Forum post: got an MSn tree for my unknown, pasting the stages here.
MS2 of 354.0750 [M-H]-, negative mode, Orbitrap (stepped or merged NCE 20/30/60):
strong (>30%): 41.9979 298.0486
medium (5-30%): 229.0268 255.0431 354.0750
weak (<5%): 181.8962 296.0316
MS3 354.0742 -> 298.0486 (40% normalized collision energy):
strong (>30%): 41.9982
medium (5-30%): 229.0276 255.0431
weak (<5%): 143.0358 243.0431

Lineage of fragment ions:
C17H13ClN5O2- -(C3H4O)-> C14H9ClN5O-
1. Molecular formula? C17H14ClN5O2
2. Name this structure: 2-(4-chlorophenyl)-7-(3-hydroxypropyl)pyrido[3,4-e][1,2,4]triazolo[1,5-a]pyrimidin-6(7H)-one
3. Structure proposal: O=c1c2cnc3nc(-c4ccc(Cl)cc4)nn3c2ccn1CCCO
